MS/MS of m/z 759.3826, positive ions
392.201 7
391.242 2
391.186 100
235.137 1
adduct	[2M+Na]+
neutral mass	368.1961
formula	C19H24N6O2
fragments	391.186 C19H24N6NaO2+
instrument	Bruker timsTOF Pro 2
collision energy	40 eV
ccs	269.5
